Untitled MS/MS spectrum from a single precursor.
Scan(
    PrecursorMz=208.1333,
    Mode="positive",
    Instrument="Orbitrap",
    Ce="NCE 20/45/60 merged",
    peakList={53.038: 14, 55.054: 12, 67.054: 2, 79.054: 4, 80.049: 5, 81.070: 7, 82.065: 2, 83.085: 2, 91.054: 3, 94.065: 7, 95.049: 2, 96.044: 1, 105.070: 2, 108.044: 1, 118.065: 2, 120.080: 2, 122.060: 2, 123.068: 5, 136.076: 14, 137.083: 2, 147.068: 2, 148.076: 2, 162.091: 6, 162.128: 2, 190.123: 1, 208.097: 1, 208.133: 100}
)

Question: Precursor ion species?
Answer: [M+H]+
Question: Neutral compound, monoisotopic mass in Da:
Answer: 207.1259
Question: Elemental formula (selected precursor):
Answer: C12H18NO2+
Question: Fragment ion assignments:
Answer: 136.076 C8H10NO+, 55.054 C4H7+, 53.038 C4H5+
Question: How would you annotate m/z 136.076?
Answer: C8H10NO+
Question: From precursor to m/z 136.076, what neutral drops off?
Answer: C4H8O
Question: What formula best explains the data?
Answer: C12H17NO2
Question: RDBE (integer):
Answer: 5
Question: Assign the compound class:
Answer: Hydropyridines
Question: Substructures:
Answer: pyridine
Question: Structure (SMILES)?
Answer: Cc1cc(C2CCCCC2)n(O)c(=O)c1
Question: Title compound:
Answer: Ciclopirox
